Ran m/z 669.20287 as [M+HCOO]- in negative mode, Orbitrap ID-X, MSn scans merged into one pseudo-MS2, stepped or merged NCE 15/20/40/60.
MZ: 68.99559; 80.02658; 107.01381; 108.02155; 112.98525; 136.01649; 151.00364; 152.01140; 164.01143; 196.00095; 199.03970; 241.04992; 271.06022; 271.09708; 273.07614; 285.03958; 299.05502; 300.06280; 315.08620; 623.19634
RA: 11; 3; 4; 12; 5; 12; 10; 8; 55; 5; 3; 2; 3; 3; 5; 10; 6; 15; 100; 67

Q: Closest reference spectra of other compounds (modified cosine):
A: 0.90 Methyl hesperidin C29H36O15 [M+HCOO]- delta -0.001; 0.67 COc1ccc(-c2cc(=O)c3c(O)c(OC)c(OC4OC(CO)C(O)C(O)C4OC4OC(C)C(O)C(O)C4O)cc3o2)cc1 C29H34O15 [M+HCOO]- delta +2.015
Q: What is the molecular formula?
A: C29H36O15
Q: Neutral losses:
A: CH2O2 (formic acid from the adduct) to 623.19634
Q: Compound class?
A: Flavonoids / Flavonoid glycosides
Q: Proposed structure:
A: COc1ccc(C=CC(=O)c2c(O)cc(OC3OC(COC4OC(C)C(O)C(O)C4O)C(O)C(O)C3O)cc2OC)cc1O
Q: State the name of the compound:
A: Hesperidin methylchalcone
